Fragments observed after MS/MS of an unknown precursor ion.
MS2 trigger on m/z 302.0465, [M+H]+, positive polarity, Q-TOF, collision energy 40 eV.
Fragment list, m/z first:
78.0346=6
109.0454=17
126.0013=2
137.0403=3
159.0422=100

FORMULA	C13H10F3NO2S
SMILES	FC(F)(F)c1ccccc1CS(=O)(=O)c1ccccn1
NAME	2-{[2-(trifluoromethyl)phenyl]methanesulfonyl}pyridine
